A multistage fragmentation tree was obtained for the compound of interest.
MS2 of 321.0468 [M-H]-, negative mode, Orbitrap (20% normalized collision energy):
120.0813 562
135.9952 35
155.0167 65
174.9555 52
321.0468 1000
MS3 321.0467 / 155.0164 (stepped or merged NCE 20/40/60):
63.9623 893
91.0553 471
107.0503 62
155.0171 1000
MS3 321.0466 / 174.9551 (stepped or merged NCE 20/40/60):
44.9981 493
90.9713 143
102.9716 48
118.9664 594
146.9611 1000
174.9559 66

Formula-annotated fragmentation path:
C15H14ClN2O2S-, minus C8H7ClN2 gives C7H7O2S-
1. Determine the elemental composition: C15H15ClN2O2S
2. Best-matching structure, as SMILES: CN=C(NS(=O)(=O)c1ccc(C)cc1)c1ccc(Cl)cc1
